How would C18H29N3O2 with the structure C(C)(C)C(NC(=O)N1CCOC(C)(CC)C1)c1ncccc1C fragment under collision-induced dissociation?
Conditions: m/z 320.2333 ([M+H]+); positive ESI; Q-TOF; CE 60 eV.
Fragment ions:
<productMz>148.112 107.073 118.065 106.065 132.081 133.089 92.050 120.081</productMz>
<intensity>1.00 0.73 0.61 0.61 0.30 0.23 0.13 0.12</intensity>
CCS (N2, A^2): 180.3
